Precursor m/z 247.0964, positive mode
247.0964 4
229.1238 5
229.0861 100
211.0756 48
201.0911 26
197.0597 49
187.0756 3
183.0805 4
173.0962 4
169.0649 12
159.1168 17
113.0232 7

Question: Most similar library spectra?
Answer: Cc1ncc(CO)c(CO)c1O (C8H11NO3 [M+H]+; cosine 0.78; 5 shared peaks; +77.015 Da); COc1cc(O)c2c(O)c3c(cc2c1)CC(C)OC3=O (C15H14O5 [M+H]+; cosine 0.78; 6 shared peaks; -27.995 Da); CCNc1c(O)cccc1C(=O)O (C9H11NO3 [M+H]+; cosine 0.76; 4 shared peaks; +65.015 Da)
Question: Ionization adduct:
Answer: [M+H]+
Question: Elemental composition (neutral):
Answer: C14H14O4
Question: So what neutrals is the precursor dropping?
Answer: H2O (water) to 229.0861; H4O2 (two waters) to 211.0756
Question: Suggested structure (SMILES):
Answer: COC1=CC(=O)OC(C=Cc2ccccc2)C1O
Question: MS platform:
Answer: Orbitrap ID-X
Question: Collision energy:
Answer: NCE 15%
